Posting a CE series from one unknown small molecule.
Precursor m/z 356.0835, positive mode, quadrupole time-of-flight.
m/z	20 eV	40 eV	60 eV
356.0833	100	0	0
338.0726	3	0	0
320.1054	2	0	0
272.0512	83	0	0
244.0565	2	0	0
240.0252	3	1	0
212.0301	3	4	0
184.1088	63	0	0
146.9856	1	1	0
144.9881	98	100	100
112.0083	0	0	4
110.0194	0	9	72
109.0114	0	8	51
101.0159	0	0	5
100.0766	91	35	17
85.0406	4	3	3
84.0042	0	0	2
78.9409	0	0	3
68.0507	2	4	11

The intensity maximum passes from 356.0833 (C15H19ClN3O3S+) at low energy to 144.9881 (C6H6ClS+) at high energy.
Ion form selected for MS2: [M+H]+. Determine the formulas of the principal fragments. 272.0512 C12H15ClNO2S+; 184.1088 C8H14N3O2+; 144.9881 C6H6ClS+; 110.0194 C6H6S+; 109.0114 C6H5S+; 100.0766 C5H10NO+; 68.0507 C4H6N+. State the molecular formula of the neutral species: C15H18ClN3O3S. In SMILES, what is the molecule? COC1CC(c2nnc(C)o2)N(C(=O)C(C)c2ccc(Cl)s2)C1.
